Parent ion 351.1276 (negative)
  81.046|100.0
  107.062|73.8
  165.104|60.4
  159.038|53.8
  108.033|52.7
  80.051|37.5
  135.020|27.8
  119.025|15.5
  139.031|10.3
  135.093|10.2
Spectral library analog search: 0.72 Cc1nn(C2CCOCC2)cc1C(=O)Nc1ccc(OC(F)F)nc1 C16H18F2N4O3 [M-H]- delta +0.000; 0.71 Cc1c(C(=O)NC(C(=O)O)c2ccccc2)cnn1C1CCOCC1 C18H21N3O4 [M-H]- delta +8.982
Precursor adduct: [M-H]-
Monoisotopic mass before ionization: 352.1347
Possible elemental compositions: C16H18F2N4O3 (+0.5 ppm), C18H24O5S (+1.2 ppm), C11H21F5N4OS (-2.1 ppm); 40 CHNOPSFCl formulas within 5 ppm
What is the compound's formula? C16H18F2N4O3
Key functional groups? amide, pyridine, pyrazole
Propose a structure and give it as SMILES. FC(F)Oc1ccc(NC(=O)c2cnn(C3CCOCC3)c2C)cn1
Instrument: Orbitrap ID-X
CE: 60% (normalized)
